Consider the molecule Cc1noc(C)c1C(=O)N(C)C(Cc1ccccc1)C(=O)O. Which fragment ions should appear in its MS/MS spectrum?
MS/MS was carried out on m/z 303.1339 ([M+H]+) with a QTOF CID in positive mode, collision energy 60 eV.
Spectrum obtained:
strong (>30%): 82.0289 119.0733
medium (5-30%): 118.0659 134.0960
weak (<5%): 124.0400 91.0538 104.0497 79.0559 93.0693 105.0710 77.0385
Ion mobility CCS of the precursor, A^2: 165.1
